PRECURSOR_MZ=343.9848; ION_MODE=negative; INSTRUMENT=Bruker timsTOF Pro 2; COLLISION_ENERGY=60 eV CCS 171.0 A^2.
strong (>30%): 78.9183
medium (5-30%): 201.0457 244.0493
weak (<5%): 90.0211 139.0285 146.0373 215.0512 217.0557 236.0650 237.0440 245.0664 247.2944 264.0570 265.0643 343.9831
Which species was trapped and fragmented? [M-H]-
Which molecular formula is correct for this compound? C15H9BrFN3O
Please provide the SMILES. O=c1[nH]c(C=Cc2ccc(Br)c(F)c2)nc2cnccc12
